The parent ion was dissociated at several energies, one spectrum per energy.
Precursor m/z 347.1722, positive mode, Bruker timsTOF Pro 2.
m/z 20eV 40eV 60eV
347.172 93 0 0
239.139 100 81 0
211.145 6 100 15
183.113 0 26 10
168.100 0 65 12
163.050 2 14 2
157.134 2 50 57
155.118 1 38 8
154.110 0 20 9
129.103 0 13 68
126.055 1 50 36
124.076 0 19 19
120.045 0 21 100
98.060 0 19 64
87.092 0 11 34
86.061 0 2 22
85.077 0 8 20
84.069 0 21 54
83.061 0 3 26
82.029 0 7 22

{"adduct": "[M+H]+", "formula": "C17H22N4O4", "smiles": "O=C(CCc1nc(-c2ccco2)no1)N1CCN(C2CCOC2)CC1"}
